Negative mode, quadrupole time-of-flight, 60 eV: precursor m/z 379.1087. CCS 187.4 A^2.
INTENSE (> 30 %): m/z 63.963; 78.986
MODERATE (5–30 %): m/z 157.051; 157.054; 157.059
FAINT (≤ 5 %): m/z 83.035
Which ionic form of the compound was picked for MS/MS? [M+HCOO]-
Assigned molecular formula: C15H18N4O3S
Give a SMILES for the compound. CS(=O)(=O)C1CCN(C(=O)Cn2cc(-c3ccccc3)nn2)C1
